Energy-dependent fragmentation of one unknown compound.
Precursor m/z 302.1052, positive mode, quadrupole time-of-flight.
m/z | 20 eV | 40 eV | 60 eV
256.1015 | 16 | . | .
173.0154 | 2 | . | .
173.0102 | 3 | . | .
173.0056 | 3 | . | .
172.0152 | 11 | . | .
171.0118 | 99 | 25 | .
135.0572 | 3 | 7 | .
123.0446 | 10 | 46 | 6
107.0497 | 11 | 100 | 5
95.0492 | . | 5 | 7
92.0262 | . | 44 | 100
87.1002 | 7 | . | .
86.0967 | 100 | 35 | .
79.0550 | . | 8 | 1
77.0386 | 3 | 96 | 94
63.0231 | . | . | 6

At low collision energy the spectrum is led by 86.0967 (C5H12N+); at high energy, 92.0262 (C6H4O+) takes over.
ADDUCT: [M+H]+
FRAGMENTS: 256.1015 C12H18NO3S+; 171.0118 C7H7O3S+; 107.0497 C7H7O+; 92.0262 C6H4O+; 86.0967 C5H12N+; 77.0386 C6H5+
FORMULA: C13H19NO5S
SMILES: COc1ccc(S(=O)(=O)N(CC(=O)O)CC(C)C)cc1
